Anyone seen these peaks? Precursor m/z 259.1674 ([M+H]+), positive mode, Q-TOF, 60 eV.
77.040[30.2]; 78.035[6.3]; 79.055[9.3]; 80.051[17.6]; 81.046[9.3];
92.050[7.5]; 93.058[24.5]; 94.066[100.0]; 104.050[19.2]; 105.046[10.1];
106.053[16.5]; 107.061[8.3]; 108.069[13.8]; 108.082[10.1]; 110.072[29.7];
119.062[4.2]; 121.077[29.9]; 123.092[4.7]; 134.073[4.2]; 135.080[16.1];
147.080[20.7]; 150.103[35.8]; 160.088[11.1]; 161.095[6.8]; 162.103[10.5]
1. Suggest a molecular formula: C13H18N6
2. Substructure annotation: pyrimidine
3. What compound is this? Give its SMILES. CCc1cc(C)nc(N2CC(c3n[nH]c(C)n3)C2)n1
